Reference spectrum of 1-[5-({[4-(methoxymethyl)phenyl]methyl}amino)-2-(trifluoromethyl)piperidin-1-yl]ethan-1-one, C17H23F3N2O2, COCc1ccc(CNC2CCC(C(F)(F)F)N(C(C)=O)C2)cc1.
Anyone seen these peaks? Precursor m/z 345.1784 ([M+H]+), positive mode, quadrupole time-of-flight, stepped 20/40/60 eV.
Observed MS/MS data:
# m/z (Th)	I(rel)	annotation
91.054	295	C7H7+
103.054	121	C8H7+
105.070	292	C8H9+
119.049	156	C8H7O+
135.081	1000	C9H11O+
152.069	205	C6H9F3N+
313.153	170	C16H20F3N2O+
